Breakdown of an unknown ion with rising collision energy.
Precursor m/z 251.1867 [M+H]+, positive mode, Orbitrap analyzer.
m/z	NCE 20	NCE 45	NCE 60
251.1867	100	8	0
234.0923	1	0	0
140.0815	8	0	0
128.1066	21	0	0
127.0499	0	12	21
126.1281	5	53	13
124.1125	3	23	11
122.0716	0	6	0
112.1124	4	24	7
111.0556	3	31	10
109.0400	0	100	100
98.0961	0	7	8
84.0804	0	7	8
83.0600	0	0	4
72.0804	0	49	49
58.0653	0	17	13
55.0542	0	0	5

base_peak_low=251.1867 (C13H23N4O+); base_peak_high=109.0400 (C5H5N2O+)
{"fragments": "128.1066 C7H14NO+, 126.1281 C8H16N+, 124.1125 C8H14N+, 112.1124 C7H14N+, 111.0556 C5H7N2O+, 109.0400 C5H5N2O+, 72.0804 C4H10N+, 58.0653 C3H8N+", "formula": "C13H22N4O", "smiles": "CCN1CCCC(CNC(=O)c2ccn(C)n2)C1", "name": "N-[(1-ethylpiperidin-3-yl)methyl]-1-methyl-1H-pyrazole-3-carboxamide"}
